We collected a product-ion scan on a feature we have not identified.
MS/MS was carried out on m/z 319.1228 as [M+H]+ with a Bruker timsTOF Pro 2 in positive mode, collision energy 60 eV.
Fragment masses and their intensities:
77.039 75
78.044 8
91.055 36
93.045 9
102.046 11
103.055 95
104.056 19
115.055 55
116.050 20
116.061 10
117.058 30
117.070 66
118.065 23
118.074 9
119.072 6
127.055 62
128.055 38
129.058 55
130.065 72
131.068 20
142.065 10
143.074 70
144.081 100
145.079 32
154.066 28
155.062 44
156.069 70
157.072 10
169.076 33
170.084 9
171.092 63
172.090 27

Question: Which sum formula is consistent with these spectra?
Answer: C15H18N4O2S
Question: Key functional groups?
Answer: nitrile; sulfonamide; benzene ring; pyrazole
Question: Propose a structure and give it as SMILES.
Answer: CC(NS(=O)(=O)CCCC#N)c1cccc(-n2cccn2)c1
